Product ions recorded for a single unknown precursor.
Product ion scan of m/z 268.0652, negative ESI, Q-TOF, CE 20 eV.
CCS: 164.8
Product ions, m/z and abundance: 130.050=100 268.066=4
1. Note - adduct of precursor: [M-H]-
2. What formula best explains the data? C12H15NO4S
3. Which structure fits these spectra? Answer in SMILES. c1(CC(=O)N2CCOC(C(=O)O)C2)ccc(C)s1
